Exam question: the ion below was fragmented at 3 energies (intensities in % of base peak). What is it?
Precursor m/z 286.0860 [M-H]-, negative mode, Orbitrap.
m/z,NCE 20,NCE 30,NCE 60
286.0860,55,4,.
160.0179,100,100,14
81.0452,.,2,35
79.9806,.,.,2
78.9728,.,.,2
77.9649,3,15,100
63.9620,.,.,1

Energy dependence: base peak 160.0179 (C4H6N3O2S-) at low CE -> 77.9649 (NO2S-) at high CE.
- Formula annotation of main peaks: 160.0179 C4H6N3O2S-, 81.0452 C4H5N2-, 77.9649 NO2S-
- Which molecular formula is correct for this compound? C11H17N3O4S
- Which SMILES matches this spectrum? OC(=O)C1(CNS(=O)(=O)c2cnn(C)c2)CCCC1
